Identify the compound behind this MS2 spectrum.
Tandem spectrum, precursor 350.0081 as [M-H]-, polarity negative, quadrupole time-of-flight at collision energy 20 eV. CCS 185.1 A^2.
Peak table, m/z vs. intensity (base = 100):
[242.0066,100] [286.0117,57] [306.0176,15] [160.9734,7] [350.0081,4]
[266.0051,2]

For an [M-H]- ion, the uncharged species has mass 350.0081 + 1.0073 = 351.0154 Da.
Elemental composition C11H11F2N3O4S2 (-1.5 ppm, RDBE 7), picked from 126 formulas within 10 ppm.
Assign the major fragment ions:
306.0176 C10H10F2N3O2S2-, loss of carbon dioxide (CO2)
286.0117 C10H9FN3O2S2-, loss of CHFO2
242.0066 C8H8N3O2S2-, loss of C3H2F2O2
160.9734 C5H5O2S2-, loss of C6H5F2N3O2
Each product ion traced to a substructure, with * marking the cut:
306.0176 *c1cc(S(=O)(=O)Nc2ccn(CC(F)F)n2)c(C)s1
242.0066 *c1cc(S(=O)(=O)Nc2ccn(*)n2)c(C)s1
160.9734 *c1cc(S(*)(=O)=O)c(C)s1
Structure: Cc1sc(C(=O)O)cc1S(=O)(=O)Nc1ccn(CC(F)F)n1 (C11H11F2N3O4S2).
